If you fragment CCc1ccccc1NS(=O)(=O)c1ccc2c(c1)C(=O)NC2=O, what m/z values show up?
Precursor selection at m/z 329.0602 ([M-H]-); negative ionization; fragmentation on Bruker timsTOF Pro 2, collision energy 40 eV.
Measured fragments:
265.0998:52 263.0827:9 249.0671:60 248.0590:10 221.1067:3 209.9858:2[C8H4NO4S-] 162.0201:52 160.0403:100 146.0250:40[C8H4NO2-] 145.0173:4[C8H3NO2-] 120.0827:9[C8H10N-] 118.0305:8[C7H4NO-]
CCS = 173.2
